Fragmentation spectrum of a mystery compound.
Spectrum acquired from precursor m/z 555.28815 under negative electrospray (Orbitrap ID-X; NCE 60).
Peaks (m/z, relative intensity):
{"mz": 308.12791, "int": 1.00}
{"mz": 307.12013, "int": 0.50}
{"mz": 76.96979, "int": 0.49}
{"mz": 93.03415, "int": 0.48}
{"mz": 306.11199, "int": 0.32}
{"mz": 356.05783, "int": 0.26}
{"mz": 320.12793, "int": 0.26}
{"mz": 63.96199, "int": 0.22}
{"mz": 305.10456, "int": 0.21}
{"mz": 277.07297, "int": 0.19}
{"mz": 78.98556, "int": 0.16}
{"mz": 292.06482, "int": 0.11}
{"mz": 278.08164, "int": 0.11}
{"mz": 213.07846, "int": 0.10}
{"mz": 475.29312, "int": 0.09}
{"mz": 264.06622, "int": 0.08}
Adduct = [M-H]-
Formula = C31H44N2O5S
Name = Dronedarone
Smiles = C(CCOc1ccc(C(=O)c2c(CCCC)oc3ccc(NS(C)(=O)=O)cc23)cc1)N(CCCC)CCCC
